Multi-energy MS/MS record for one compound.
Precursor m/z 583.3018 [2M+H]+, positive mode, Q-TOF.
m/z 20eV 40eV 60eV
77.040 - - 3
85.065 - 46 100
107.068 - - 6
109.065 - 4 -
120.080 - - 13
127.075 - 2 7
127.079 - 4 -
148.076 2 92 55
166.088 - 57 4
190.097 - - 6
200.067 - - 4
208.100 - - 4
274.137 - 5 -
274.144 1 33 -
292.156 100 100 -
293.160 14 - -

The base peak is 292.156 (C16H22NO4+) when the collision energy is low and 85.065 (C5H9O+) when it is high.
Q: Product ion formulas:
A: 292.156 C16H22NO4+; 274.144 C16H20NO3+; 166.088 C9H12NO2+; 148.076 C9H10NO+; 120.080 C8H10N+; 85.065 C5H9O+
Q: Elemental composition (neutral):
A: C16H21NO4
Q: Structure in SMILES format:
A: C1CCOC(CC(=O)Nc2cccc(CCC(=O)O)c2)C1
